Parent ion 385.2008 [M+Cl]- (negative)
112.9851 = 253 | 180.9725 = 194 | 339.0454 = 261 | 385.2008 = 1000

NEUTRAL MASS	350.2318
FORMULA	C18H30N4O3
INSTRUMENT	Orbitrap ID-X
COLLISION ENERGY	20% (normalized)
